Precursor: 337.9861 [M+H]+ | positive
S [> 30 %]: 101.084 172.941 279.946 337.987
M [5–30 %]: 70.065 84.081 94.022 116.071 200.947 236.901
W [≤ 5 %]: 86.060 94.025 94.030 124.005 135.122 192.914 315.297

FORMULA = C11H13BrFNO3S
GROUPS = sulfonamide; benzene ring; morpholine; aryl fluoride; aryl bromide
SMILES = CC1CN(S(=O)(=O)c2ccc(F)c(Br)c2)CCO1
NAME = 4-(3-bromo-4-fluorobenzenesulfonyl)-2-methylmorpholine
INSTRUMENT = Bruker timsTOF Pro 2
COLLISION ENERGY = 20/40/60 eV combined
CCS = 160.5
